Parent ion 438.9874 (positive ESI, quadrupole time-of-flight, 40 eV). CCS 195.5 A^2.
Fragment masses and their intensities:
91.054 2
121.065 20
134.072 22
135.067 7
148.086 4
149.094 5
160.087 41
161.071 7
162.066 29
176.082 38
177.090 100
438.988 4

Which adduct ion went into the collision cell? [M+H]+
Candidate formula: C16H12BrFN4O3S
Putative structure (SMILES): Cc1ccc(-c2n[nH]c(NS(=O)(=O)c3cc(Br)c(C#N)cc3F)c2C)o1
